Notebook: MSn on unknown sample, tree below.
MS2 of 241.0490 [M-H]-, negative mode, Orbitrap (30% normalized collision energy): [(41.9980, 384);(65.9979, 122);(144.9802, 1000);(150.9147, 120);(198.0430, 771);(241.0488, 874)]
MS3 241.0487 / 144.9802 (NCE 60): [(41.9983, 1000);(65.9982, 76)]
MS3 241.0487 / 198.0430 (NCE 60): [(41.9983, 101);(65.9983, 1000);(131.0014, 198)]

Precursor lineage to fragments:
C9H10ClN4O2-, minus C5H8N2 gives C4H2ClN2O2-
C9H10ClN4O2-, minus CHNO gives C8H9ClN3O-
formula	C9H11ClN4O2
smiles	N=C1CCCN1Cc1nc(O)nc(O)c1Cl
name	Tipiracil
